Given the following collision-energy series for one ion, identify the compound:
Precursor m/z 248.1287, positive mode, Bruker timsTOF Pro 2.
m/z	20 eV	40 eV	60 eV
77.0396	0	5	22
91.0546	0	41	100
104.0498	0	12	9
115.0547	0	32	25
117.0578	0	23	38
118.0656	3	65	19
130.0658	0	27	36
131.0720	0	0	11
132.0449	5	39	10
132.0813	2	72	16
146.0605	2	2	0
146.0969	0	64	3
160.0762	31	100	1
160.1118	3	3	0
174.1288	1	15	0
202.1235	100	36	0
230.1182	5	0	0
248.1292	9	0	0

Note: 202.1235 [C13H16NO+] is the top peak at low CE, replaced by 91.0546 [C7H7+] once the energy is high.
ADDUCT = [M+H]+
FRAGMENTS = 202.1235 C13H16NO+; 174.1288 C12H16N+; 160.0762 C10H10NO+; 146.0969 C10H12N+; 132.0813 C9H10N+; 132.0449 C8H6NO+; 130.0658 C9H8N+; 118.0656 C8H8N+
FORMULA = C14H17NO3
SMILES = CC(C)c1ccc(N2CCC(C(=O)O)C2=O)cc1
